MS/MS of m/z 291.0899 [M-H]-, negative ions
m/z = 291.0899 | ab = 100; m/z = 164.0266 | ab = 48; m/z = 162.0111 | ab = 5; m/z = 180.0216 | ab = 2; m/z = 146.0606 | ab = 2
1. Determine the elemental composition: C15H17ClN2O2
2. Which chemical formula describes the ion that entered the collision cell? C15H16ClN2O2-
3. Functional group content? amide, benzene ring, indole, aryl chloride
4. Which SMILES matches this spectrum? O=C(Cc1c[nH]c2cc(Cl)ccc12)NCC1CCOC1
5. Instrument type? Orbitrap ID-X
6. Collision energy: stepped or merged NCE 20/45/60
